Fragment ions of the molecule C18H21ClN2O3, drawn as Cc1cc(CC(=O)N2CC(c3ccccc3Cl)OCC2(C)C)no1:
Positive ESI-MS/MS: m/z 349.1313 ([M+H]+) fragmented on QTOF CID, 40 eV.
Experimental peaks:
91.0549 <0.03> = C7H7+
96.0451 <0.19> = C5H6NO+
118.0659 <0.17> = C8H8N+
119.0735 <0.14> = C8H9N+
124.0401 <0.11> = C6H6NO2+
137.0162 <0.08> = C8H6Cl+
154.0429 <1.00> = C8H9ClN+
CCS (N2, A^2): 179.4
